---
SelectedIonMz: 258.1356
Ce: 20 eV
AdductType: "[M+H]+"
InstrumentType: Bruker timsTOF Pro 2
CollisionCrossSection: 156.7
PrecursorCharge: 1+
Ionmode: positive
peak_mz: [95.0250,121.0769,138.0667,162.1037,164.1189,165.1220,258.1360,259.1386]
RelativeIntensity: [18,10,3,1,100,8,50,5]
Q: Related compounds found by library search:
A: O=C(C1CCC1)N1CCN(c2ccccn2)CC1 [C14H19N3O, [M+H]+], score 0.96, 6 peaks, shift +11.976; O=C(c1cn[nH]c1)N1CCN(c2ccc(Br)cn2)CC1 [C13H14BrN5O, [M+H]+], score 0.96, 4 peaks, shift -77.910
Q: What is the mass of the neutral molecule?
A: 257.1277
Q: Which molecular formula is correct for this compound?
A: C13H15N5O
Q: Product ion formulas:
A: 164.1189 C9H14N3+, 138.0667 C6H8N3O+, 121.0769 C7H9N2+, 95.0250 C4H3N2O+
Q: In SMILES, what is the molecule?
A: O=C(c1cn[nH]c1)N1CCN(c2ccccn2)CC1
Q: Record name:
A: 1-(1H-pyrazole-4-carbonyl)-4-(pyridin-2-yl)piperazine
